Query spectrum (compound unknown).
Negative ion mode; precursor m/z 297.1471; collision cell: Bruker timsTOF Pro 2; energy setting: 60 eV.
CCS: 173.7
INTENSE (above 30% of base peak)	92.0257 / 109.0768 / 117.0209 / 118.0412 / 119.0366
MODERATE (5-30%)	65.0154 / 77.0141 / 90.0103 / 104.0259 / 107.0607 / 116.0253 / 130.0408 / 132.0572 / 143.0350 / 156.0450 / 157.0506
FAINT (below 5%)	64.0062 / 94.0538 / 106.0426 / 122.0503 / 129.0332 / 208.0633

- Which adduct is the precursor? [M-H]-
- Which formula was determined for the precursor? C15H17N6O-
- What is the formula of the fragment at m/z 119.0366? C5H3N4-
- From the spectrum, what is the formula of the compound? C15H18N6O
- Unsaturation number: 10
- What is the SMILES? Cc1nn(C)c(C)c1C1OCCC1Nc1cnc(C#N)cn1
